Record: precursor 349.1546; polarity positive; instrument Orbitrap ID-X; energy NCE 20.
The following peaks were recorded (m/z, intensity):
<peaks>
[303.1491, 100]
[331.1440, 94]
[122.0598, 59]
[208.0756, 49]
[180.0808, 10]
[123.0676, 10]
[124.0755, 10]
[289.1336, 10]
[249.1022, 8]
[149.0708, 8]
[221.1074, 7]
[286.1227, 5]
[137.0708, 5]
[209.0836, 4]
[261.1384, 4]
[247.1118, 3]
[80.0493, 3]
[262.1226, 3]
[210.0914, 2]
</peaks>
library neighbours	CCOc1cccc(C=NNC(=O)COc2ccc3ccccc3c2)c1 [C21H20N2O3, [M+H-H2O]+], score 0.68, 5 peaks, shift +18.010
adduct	[M+H]+
formula	C21H20N2O3
fragments	331.1440 C21H19N2O2+, 303.1491 C20H19N2O+, 208.0756 C14H10NO+, 180.0808 C13H10N+, 122.0598 C7H8NO+
neutral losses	H2O (water) to 331.1440
smiles	CC(=NNC(=O)C(O)(c1ccccc1)c1ccccc1)c1ccc(C)o1
